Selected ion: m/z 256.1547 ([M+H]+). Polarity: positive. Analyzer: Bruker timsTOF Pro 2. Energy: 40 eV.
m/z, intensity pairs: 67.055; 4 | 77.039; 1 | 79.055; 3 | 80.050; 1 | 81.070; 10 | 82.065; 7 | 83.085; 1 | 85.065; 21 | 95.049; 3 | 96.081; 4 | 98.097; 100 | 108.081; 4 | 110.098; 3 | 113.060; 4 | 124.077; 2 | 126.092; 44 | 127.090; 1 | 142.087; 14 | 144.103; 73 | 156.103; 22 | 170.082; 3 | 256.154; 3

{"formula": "C13H21NO4", "name": "4-methyl-1-(oxane-3-carbonyl)piperidine-4-carboxylic acid", "smiles": "CC1(C(=O)O)CCN(C(=O)C2CCCOC2)CC1"}
